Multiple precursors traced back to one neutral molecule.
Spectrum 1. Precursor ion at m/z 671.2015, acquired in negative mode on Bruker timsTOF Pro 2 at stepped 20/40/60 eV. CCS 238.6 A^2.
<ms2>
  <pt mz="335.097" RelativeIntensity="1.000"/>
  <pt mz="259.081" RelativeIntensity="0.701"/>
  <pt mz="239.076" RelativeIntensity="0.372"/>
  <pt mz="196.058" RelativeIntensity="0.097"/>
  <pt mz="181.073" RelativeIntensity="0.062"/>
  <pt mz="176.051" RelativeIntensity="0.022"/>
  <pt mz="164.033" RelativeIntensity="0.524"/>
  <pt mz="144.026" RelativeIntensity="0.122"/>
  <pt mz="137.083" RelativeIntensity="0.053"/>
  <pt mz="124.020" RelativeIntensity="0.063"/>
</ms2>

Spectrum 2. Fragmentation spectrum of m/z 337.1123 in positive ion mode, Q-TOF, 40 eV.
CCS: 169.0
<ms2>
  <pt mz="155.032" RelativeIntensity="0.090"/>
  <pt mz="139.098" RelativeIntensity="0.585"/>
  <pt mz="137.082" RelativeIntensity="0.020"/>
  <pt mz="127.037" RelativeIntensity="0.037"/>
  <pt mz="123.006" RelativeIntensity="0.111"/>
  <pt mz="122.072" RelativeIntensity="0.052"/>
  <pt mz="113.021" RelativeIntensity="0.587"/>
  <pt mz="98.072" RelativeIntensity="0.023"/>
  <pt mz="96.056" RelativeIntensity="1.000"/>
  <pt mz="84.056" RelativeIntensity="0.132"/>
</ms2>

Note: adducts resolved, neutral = 336.1044 from 671.2015 as [2M-H]-; 336.1050 from 337.1123 as [M+H]+.
formula	C12H15F3N4O4
fragments	from the [2M-H]- precursor, 335.097 C12H14F3N4O4-; 259.081 C10H10F3N4O-; 181.073 C7H9N4O2-; 164.033 C6H5F3NO-; 137.083 C6H9N4-
smiles	COC(CC(=O)N1Cc2nnc(C)n2CC1C(=O)O)C(F)(F)F
